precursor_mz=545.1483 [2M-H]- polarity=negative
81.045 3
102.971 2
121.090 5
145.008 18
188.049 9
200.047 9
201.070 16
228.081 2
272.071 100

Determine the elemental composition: C10H15N3O4S
Product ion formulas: 272.071 C10H14N3O4S-, 188.049 C6H10N3O2S-, 145.008 C4H5N2O2S-, 81.045 C4H5N2-
SMILES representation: CCN(C1(C(=O)O)CC1)S(=O)(=O)c1cnn(C)c1
Instrument: Bruker timsTOF Pro 2
Which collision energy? stepped 20/40/60 eV
CCS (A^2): 218.8
